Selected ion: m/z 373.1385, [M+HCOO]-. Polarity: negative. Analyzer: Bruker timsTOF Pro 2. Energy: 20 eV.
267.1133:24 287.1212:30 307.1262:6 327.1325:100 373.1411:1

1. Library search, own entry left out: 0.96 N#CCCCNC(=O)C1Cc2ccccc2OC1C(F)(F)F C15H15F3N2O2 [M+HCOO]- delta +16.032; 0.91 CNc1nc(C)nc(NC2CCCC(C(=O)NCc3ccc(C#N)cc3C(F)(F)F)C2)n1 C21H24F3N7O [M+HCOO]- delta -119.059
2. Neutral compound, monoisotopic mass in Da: 328.1399
3. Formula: C16H19F3N2O2
4. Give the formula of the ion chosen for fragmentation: C17H20F3N2O4-
5. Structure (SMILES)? CC(Cc1ccc(C(F)(F)F)cc1)C(=O)N1CCC(C(N)=O)C1
